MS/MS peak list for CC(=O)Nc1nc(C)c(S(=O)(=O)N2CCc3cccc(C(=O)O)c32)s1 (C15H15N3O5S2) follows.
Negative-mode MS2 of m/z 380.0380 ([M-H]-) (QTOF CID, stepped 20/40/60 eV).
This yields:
83.026(999)
162.056(702)
217.982(435)
118.067(383)
380.038(240)
170.015(168)
300.081(148)
116.051(122)
316.075(88)
155.029(78)
154.021(57)
